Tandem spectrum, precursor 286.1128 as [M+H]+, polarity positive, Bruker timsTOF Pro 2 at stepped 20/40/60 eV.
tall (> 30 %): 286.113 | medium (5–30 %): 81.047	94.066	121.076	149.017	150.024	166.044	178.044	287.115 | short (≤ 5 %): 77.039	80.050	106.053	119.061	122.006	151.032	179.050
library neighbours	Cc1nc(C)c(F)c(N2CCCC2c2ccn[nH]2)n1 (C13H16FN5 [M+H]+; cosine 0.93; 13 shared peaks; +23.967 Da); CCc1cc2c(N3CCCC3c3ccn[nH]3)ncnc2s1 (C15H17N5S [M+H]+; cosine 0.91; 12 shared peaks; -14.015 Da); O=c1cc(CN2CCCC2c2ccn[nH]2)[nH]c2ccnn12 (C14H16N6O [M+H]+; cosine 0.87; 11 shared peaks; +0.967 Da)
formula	C14H15N5S
fragments	178.044 C8H8N3S+, 166.044 C7H8N3S+, 121.076 C7H9N2+
rdbe	10
smiles	Cc1csc2ncnc(N3CCCC3c3ccn[nH]3)c12
